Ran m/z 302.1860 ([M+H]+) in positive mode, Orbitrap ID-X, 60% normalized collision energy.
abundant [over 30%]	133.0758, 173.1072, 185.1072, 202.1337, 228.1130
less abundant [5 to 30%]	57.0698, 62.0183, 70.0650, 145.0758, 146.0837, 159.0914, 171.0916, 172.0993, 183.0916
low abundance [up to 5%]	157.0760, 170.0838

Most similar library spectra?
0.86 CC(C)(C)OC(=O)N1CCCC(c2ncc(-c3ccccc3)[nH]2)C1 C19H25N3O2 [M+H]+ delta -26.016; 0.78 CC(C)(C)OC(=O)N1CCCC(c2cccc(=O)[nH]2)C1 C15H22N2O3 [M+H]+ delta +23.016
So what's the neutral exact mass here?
301.1790
Possible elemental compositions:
C17H23N3O2 (-1.0 ppm), C14H27ClF3N (+1.0 ppm), C8H25FN7O2P (-1.4 ppm), C10H23N9S (-3.3 ppm), C14H24FN3O3 (-4.8 ppm); 10 CHNOPSFCl formulas within 5 ppm
State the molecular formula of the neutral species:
C17H23N3O2
Peak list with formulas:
228.1130 C13H14N3O+, 202.1337 C12H16N3+, 185.1072 C12H13N2+, 173.1072 C11H13N2+, 171.0916 C11H11N2+, 145.0758 C9H9N2+, 133.0758 C8H9N2+, 70.0650 C4H8N+
Detected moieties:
carbamate; benzene ring; pyrrolidine; imidazole
Inferred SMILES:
N1(C(=O)OC(C)(C)C)CCC(c2nc3ccccc3n2C)C1
